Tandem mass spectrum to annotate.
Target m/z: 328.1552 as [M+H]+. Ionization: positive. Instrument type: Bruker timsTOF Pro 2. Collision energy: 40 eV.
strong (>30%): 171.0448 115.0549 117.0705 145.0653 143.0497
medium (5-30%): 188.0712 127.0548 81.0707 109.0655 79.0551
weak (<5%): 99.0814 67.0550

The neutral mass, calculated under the [M+H]+ assumption, is 328.1552 - 1.0073 = 327.1479 Da.
39 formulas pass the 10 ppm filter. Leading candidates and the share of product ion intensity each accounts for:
C12H21N7O2S +0.5 ppm, 72%
C19H21NO4 +2.6 ppm, 98%
C9H19F2N7O4 +3.9 ppm, 74%
C13H22N5O3P +5.8 ppm, 74%
C15H23FN3O2P -10.0 ppm, 74%
On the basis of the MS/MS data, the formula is C19H21NO4 (+2.6 ppm; 10 rings and double bonds).
Fragment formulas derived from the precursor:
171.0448 C11H7O2+, loss of C8H15NO2
145.0653 C10H9O+, loss of C9H13NO3
143.0497 C10H7O+, loss of C9H15NO3
117.0705 C9H9+, loss of C10H13NO4
115.0549 C9H7+, loss of C10H15NO4
Fragment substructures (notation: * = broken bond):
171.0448 *C(=O)c1cccc(-c2ccoc2)c1
145.0653 *c1cccc(-c2ccoc2)c1
143.0497 *c1cccc(-c2ccoc2)c1
Our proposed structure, COC(=O)CC1(NC(=O)c2cccc(-c3ccoc3)c2)CCCC1, matches the formula C19H21NO4.
